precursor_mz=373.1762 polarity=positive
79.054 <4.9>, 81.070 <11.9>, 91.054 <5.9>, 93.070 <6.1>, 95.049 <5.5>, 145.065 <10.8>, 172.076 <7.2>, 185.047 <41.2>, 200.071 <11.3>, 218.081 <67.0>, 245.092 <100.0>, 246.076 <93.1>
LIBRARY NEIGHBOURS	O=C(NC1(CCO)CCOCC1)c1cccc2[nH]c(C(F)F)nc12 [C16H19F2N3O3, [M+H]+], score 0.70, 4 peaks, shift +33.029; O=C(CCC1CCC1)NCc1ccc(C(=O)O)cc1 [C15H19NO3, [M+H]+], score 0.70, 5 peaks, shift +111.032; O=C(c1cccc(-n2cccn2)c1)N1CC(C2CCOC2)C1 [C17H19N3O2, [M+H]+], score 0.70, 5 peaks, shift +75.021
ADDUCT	[M+H]+
NEUTRAL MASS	372.1685
CANDIDATE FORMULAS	C13H30ClN4O4P (-1.1 ppm), C20H24N2O5 (+1.1 ppm), C18H26F2N2O2S (+1.7 ppm), C10H25FN8O4S (-3.8 ppm); 37 CHNOPSFCl formulas within 5 ppm
FORMULA	C20H24N2O5
FRAGMENTS	246.076 C13H12NO4+; 245.092 C13H13N2O3+; 218.081 C12H12NO3+
SMILES	COc1cccc(Oc2ccc(C(=O)NC3(CCO)CCOCC3)nc2)c1
INSTRUMENT	Orbitrap ID-X
COLLISION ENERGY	NCE 15/20/30/60 merged
